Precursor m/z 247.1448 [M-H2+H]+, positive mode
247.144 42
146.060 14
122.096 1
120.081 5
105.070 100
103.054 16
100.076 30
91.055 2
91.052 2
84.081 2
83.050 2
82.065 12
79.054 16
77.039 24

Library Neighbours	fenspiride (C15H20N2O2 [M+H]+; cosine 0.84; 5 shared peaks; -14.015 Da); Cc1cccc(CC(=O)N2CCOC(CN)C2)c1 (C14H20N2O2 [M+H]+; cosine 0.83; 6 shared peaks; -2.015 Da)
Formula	C14H20N2O2
Precursor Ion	C14H19N2O2+
Fragments	105.070 C8H9+, 100.076 C5H10NO+, 77.039 C6H5+
Diagnostic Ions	91.055 = benzyl/tropylium; 84.081 = tetrahydropyridinium (piperidine type); 77.039 = phenyl
Smiles	COc1cccc(CC(=O)N2CCCC(N)C2)c1
Instrument	Bruker timsTOF Pro 2
Collision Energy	20/40/60 eV combined
Ccs	155.7
